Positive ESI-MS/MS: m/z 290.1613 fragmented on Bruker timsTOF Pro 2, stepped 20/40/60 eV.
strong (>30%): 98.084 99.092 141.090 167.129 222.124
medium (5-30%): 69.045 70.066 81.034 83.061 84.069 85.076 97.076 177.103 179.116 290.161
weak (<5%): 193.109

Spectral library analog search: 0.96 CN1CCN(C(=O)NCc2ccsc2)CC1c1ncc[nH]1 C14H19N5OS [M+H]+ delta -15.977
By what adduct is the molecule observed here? [M+H]+
Give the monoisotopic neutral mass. 289.1539
Which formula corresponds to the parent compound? C14H19N5O2
Note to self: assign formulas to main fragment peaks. 222.124 C11H16N3O2+; 167.129 C8H15N4+; 99.092 C5H11N2+
Substructure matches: tertiary amine; urea; piperazine; furan; imidazole
Elucidated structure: CN1CCN(C(=O)NCc2ccoc2)CC1c1ncc[nH]1
